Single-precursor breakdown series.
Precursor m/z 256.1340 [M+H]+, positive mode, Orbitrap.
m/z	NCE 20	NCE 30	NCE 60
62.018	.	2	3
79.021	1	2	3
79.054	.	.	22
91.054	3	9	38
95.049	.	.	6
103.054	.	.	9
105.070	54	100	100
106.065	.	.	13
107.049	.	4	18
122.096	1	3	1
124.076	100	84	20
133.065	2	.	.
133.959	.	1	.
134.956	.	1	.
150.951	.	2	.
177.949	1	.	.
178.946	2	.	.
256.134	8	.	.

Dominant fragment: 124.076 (C7H10NO+) at low energy, 105.070 (C8H9+) at high energy.
List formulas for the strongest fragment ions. 124.076 C7H10NO+; 107.049 C7H7O+; 106.065 C7H8N+; 105.070 C8H9+; 91.054 C7H7+; 79.054 C6H7+. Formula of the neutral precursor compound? C16H17NO2. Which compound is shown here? N-(2-hydroxy-5-methylphenyl)-3-phenylpropanamide. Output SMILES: Cc1ccc(O)c(NC(=O)CCc2ccccc2)c1.
